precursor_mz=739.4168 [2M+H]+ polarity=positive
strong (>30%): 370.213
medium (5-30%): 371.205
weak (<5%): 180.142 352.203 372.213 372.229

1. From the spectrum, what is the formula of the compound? C21H27N3O3
2. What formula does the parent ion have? C42H55N6O6+
3. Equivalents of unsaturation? 10
4. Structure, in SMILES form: CC(=O)Nc1cccc(CNC(=O)NCC(CO)Cc2ccc(C)cc2)c1
5. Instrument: Bruker timsTOF Pro 2
6. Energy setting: 20 eV
7. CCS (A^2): 270.0
